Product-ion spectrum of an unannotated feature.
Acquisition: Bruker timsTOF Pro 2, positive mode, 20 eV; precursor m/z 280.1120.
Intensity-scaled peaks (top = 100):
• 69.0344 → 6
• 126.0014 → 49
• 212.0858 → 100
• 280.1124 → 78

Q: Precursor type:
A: [M+H]+
Q: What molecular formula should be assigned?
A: C13H17N3O2S
Q: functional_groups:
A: amide; piperazine; thiazole
Q: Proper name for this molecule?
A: 1-cyclopropanecarbonyl-4-(4-methyl-1,3-thiazole-5-carbonyl)piperazine
Q: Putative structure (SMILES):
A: Cc1ncsc1C(=O)N1CCN(C(=O)C2CC2)CC1
